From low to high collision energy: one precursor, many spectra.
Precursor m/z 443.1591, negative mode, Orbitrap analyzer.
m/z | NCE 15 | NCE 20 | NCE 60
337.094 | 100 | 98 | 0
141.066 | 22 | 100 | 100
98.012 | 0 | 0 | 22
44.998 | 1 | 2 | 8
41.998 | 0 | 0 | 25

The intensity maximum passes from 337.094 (C16H18ClN2O4-) at low energy to 141.066 (C6H9N2O2-) at high energy.
Q: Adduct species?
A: [M+HCOO]-
Q: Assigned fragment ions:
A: 337.094 C16H18ClN2O4-, 141.066 C6H9N2O2-, 41.998 CNO-
Q: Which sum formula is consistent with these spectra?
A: C19H27ClN2O5
Q: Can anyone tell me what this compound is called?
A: (S,S)-Valifenalate
Q: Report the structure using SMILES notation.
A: COC(=O)CC(NC(=O)C(NC(=O)OC(C)C)C(C)C)c1ccc(Cl)cc1
